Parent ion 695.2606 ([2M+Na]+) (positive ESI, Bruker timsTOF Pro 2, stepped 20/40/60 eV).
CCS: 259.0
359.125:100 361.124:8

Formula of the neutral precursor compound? C16H21ClN4O2
